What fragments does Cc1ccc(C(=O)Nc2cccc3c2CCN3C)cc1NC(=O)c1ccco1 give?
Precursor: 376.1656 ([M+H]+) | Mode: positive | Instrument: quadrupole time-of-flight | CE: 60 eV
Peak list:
big peaks, over 30% | 95.013 144.081 172.076 200.071
mid-size peaks, 5 to 30% | 77.039 79.054 81.033 228.066
Ion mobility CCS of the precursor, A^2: 183.1
